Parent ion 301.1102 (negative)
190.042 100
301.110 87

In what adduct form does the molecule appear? [M-H]-. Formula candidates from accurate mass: C10H16ClFN8 (+1.4 ppm), C17H19ClN2O (-3.7 ppm), C10H24ClN2O4P (+4.2 ppm), C9H21Cl2FN6 (-4.6 ppm); 24 CHNOPSFCl formulas within 5 ppm. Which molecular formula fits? C17H19ClN2O. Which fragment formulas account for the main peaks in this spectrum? 190.042 C11H9ClN-. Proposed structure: c1c(-c2ccc(Cl)cc2)[nH]c(C)c1C(=O)NC1CCCC1. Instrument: Orbitrap ID-X. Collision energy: stepped or merged NCE 20/45/60.
